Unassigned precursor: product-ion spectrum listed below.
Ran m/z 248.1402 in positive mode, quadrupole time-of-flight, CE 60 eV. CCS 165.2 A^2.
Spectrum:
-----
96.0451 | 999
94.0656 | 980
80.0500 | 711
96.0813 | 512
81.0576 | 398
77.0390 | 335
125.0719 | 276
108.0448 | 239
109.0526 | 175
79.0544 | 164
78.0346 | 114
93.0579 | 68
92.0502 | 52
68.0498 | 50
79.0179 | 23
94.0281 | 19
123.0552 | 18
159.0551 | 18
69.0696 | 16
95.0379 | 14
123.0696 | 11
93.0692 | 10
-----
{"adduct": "[M+H]+", "fragments": "96.0813 C6H10N+; 96.0451 C5H6NO+; 94.0656 C6H8N+; 81.0576 C5H7N+; 80.0500 C5H6N+", "formula": "C13H17N3O2", "groups": "amide; phenol; secondary amine; pyridine; pyrrolidine", "smiles": "c1(O)cncc(CNC(=O)C23CCC2CNC3)c1"}
